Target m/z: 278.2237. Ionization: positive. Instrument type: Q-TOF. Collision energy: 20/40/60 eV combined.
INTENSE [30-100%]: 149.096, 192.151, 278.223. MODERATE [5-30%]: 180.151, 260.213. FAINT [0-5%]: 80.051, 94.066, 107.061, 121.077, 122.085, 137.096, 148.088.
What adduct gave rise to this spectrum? [M+H]+. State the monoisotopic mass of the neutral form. 277.2154. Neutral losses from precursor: H2O (water) to 260.213. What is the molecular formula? C16H27N3O. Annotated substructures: alcohol; aniline nitrogen; pyrimidine. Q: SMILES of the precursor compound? Cc1nc(NCCC2(O)CCC2)nc(C)c1CC(C)C.
